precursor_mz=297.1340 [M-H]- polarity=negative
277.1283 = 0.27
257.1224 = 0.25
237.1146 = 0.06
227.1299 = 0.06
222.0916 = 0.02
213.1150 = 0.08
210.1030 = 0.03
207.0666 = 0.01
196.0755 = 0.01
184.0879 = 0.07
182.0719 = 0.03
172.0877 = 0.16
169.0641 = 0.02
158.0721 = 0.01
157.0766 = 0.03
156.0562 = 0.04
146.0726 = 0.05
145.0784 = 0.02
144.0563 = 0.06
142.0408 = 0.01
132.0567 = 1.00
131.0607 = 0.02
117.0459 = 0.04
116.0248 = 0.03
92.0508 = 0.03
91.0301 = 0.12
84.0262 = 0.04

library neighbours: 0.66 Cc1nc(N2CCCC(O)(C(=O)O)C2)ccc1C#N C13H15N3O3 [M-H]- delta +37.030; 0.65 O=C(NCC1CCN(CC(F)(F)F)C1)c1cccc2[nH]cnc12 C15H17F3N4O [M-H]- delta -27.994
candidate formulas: C13H24F2O3S (-0.5 ppm), C14H17F3N4 (+2.5 ppm), C8H22N6O4S (-3.5 ppm), C13H22ClF3N2 (-3.6 ppm), C9H20F2N6OS (+8.5 ppm); 29 CHNOPSFCl formulas within 10 ppm
formula: C14H17F3N4
fragments: 277.1283 C14H15F2N4-; 257.1224 C14H14FN4-; 237.1146 C14H13N4-; 213.1150 C12H13N4-; 184.0879 C11H10N3-; 172.0877 C10H10N3-; 144.0563 C8H6N3-; 132.0567 C7H6N3-
groups: tertiary amine, nitrile, pyridine, pyrrolidine, trifluoromethyl
smiles: Cc1nc(NCC2CCN(CC(F)(F)F)C2)ccc1C#N
name: 2-methyl-6-({[1-(2,2,2-trifluoroethyl)pyrrolidin-3-yl]methyl}amino)pyridine-3-carbonitrile
instrument: Bruker timsTOF Pro 2
collision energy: 40 eV
ccs: 170.0
